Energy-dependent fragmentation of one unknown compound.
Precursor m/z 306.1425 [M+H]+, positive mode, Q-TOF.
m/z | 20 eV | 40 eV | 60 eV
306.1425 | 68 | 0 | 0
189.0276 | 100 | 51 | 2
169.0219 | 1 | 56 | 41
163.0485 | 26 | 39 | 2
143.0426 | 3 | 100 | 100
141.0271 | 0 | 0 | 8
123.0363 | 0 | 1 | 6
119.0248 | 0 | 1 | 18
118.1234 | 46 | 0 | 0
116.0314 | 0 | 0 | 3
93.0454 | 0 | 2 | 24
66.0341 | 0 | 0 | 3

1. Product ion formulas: 189.0276 C7H4F3N2O+, 163.0485 C6H6F3N2+, 118.1234 C6H16NO+
2. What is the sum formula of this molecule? C13H18F3N3O2
3. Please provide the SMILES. CC(C)(C)C(CO)NC(=O)Nc1ccc(C(F)(F)F)nc1
